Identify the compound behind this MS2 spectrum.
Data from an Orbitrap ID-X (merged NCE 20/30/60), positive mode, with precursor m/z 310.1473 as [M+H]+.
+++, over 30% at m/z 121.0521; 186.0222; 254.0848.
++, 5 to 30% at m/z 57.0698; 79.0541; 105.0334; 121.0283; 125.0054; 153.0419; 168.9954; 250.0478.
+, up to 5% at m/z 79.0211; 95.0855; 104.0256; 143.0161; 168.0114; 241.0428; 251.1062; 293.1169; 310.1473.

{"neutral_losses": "C4H8 (butene) to 254.0848", "formula": "C16H23NO3S", "smiles": "O=C(NC(C)(C)C)c1ccc(S(=O)(=O)C2CCCC2)cc1"}
